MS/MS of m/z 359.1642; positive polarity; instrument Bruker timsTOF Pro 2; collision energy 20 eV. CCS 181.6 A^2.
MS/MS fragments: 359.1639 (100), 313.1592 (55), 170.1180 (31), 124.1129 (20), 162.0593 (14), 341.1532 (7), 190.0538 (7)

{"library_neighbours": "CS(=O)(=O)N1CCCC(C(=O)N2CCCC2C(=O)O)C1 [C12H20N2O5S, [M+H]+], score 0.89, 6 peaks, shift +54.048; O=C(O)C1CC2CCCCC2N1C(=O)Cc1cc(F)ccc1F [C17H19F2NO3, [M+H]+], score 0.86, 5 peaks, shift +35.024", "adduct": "[M+H]+", "neutral_mass": "358.1562", "candidate_formulas": "C16H26N2O5S (+1.9 ppm), C12H26N2O10 (-5.1 ppm), C14H20F6N4 (-6.4 ppm), C15H27N4O2PS (-6.5 ppm); 73 CHNOPSFCl formulas within 10 ppm", "formula": "C16H26N2O5S", "fragments": "313.1592 C15H25N2O3S+, 170.1180 C9H16NO2+, 124.1129 C8H14N+", "neutral_losses": "CH2O2 (formic acid (or H2O + CO)) to 313.1592", "smiles": "CS(=O)(=O)N1CCCC(C(=O)N2C(C(=O)O)CC3CCCCC32)C1"}
